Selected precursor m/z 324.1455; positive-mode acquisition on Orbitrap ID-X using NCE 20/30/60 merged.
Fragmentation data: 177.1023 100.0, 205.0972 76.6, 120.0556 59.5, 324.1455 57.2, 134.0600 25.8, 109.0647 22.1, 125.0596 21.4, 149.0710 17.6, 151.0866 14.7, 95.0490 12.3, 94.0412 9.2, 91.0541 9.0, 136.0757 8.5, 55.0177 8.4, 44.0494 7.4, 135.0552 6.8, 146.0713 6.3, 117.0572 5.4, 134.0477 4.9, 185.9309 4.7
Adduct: [M+H]+
Formula: C17H17N5O2
Smiles: COc1cccc(C=NNC(=O)C(C)n2nnc3ccccc32)c1
